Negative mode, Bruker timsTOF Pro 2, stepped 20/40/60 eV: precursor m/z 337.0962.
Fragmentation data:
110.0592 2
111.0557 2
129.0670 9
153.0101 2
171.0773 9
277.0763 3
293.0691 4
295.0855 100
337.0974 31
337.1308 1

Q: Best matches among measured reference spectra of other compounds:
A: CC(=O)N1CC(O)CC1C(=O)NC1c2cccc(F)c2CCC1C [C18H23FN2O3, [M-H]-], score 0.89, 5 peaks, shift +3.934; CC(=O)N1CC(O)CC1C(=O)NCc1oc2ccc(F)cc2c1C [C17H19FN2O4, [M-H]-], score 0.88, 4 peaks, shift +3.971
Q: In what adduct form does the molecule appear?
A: [M-H]-
Q: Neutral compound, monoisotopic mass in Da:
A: 338.1033
Q: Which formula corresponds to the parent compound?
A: C16H19ClN2O4
Q: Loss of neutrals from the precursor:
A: C2H2O (ketene) to 295.0855
Q: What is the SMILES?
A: CC(=O)N1CC(O)CC1C(=O)NCc1cc(Cl)cc2c1OCC2
